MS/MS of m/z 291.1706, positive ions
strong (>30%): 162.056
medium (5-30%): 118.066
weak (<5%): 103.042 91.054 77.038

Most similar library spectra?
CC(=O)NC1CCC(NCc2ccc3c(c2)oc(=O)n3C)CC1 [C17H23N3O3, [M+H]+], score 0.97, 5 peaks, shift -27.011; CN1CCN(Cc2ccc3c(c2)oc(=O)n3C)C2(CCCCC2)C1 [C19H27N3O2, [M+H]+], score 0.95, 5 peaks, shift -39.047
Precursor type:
[M+H]+
Theoretical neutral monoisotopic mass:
290.1630
Top-ranked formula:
C16H22N2O3
Identify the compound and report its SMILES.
Cn1c(=O)oc2cc(CNCC3CCC(C)(C)O3)ccc21
MS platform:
Bruker timsTOF Pro 2
CE:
40 eV
CCS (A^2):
176.2
